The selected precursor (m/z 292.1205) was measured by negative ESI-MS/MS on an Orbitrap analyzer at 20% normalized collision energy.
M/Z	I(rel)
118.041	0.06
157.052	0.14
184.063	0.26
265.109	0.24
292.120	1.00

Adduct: [M-H]-
Formula: C16H15N5O
Neutral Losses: CHN (hydrogen cyanide) to 265.109
Smiles: CC1=C(C(=O)Nc2cnn(-c3ncccc3C#N)c2)CCC1
